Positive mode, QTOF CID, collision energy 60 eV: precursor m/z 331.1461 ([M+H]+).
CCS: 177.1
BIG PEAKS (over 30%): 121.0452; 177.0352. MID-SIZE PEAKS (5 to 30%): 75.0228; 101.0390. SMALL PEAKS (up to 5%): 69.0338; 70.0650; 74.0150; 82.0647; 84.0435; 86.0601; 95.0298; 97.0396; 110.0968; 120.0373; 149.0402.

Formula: C18H19FN2O3
Smiles: Cc1ccc(F)c2oc(C(=O)N3CCC(N4CCCC4=O)C3)cc12
